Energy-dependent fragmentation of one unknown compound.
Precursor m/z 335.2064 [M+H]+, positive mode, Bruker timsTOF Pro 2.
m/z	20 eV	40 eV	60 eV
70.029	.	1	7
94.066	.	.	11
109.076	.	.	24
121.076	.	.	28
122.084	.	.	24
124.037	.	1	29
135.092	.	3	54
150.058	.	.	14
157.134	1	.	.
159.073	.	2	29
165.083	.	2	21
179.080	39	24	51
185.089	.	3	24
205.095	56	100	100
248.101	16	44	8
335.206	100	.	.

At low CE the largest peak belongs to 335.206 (C15H26F3N4O+); by high CE, 205.095 (C9H12F3N2+) is largest.
Fragments	248.101 C10H13F3N3O+; 205.095 C9H12F3N2+; 179.080 C7H10F3N2+; 165.083 C9H10FN2+; 122.084 C7H10N2+; 121.076 C7H9N2+; 109.076 C6H9N2+; 94.066 C6H8N+
Formula	C15H25F3N4O
Smiles	CCC(C)(C)NC(=O)NC(C)c1c(C)nn(CC(F)(F)F)c1C
